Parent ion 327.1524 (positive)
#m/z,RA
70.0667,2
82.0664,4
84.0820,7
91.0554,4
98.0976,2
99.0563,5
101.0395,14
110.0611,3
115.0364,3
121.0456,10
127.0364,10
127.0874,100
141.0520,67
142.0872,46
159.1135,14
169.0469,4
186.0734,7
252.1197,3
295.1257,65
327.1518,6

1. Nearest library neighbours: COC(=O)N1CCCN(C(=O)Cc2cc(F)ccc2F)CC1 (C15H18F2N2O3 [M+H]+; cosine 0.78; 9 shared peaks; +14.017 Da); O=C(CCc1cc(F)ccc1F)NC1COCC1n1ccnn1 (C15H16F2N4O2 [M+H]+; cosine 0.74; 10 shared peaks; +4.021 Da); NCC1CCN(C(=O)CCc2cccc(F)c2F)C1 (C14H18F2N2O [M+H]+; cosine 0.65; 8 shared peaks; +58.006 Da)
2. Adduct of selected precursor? [M+H]+
3. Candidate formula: C16H20F2N2O3
4. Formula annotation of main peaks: 295.1257 C15H17F2N2O2+, 141.0520 C8H7F2+, 127.0874 C6H11N2O+
5. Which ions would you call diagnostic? 84.0820 = tetrahydropyridinium (piperidine type)
6. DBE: 7
7. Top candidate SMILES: C(=O)(OC)N1CCC(NC(=O)CCc2cccc(F)c2F)CC1
8. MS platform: Bruker timsTOF Pro 2
9. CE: stepped 20/40/60 eV
10. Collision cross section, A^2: 168.9
